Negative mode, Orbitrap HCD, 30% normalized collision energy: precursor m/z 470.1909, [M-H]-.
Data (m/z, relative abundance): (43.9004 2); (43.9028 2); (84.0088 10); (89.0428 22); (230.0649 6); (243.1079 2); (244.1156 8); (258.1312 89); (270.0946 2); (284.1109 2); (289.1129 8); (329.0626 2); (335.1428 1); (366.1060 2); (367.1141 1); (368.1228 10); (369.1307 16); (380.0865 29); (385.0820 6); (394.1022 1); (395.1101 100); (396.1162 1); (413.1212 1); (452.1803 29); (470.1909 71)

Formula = C27H34ClNO2S
Smiles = CC(C)c1ccc2c(c1)c(SC(C)(C)C)c(CC(C)(C)C(=O)O)n2Cc1ccc(Cl)cc1
